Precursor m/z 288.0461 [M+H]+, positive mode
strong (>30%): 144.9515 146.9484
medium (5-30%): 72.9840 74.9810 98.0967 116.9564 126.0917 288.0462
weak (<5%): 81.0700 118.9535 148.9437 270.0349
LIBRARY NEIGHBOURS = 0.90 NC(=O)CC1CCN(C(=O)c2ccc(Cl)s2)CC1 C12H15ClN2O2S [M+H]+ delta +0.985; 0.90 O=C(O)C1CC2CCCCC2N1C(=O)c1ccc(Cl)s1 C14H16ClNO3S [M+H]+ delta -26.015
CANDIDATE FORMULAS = C12H14ClNO3S (+1.9 ppm), C10H13N3O3S2 (-3.5 ppm), C15H10FNO2S (-9.8 ppm); 46 CHNOPSFCl formulas within 10 ppm
FORMULA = C12H14ClNO3S
SMILES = CC1CCC(C(=O)O)CN1C(=O)c1ccc(Cl)s1
INSTRUMENT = Bruker timsTOF Pro 2
COLLISION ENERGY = stepped 20/40/60 eV
CCS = 159.0
